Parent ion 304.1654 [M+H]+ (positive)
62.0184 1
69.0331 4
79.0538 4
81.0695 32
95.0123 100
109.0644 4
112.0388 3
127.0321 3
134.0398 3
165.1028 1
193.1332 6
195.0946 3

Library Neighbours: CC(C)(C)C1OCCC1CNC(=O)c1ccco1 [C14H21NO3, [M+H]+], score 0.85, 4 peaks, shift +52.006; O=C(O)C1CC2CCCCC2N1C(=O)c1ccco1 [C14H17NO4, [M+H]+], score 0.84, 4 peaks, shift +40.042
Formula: C16H21N3O3
Name: N-{1-[3-(PROPAN-2-YL)-1,2,4-OXADIAZOL-5-YL]CYCLOHEXYL}FURAN-3-CARBOXAMIDE
Smiles: CC(C)c1noc(C2(NC(=O)c3ccoc3)CCCCC2)n1
Instrument: Orbitrap ID-X
Collision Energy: NCE 60
